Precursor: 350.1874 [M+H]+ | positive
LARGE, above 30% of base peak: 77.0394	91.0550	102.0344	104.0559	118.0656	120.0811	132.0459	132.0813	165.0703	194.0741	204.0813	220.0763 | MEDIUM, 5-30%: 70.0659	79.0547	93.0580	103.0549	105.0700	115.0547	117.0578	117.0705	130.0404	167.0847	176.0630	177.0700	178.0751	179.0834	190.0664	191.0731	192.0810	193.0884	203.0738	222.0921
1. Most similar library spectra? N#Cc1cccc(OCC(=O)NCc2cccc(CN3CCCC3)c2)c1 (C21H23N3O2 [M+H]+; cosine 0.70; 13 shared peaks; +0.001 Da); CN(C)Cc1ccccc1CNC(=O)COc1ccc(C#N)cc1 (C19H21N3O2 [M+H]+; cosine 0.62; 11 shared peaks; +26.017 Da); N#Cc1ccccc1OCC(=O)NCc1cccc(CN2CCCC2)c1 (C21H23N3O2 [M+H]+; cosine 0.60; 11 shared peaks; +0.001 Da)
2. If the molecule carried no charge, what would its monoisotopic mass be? 349.1790
3. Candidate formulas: C15H29Cl2N5 (+0.4 ppm), C21H23N3O2 (+3.1 ppm), C15H28FN3O3S (-9.8 ppm); 38 CHNOPSFCl formulas within 10 ppm
4. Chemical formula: C21H23N3O2
5. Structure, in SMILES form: c1ccc(CNC(=O)COc2ccc(C#N)cc2)cc1CN1CCCC1
6. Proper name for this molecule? 2-(4-cyanophenoxy)-N-({3-[(pyrrolidin-1-yl)methyl]phenyl}methyl)acetamide
7. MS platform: Bruker timsTOF Pro 2
8. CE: 60 eV
9. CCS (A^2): 176.9
